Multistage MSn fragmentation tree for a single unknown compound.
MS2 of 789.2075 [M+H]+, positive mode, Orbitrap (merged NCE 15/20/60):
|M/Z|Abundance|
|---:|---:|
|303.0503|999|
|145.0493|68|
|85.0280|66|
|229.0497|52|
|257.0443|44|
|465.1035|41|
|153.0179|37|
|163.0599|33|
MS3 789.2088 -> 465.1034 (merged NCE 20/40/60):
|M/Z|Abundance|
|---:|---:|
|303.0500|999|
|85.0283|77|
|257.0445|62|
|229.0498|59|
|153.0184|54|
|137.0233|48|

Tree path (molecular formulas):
C33H41O22+ -(C12H20O10)-> C21H21O12+
FORMULA	C33H40O22
SMILES	O=c1c(OC2OC(CO)C(O)C(O)C2OC2OC(CO)C(O)C(O)C2OC2OC(CO)C(O)C(O)C2O)c(-c2ccc(O)c(O)c2)oc2cc(O)cc(O)c12
MAIN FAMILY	Fabaceae
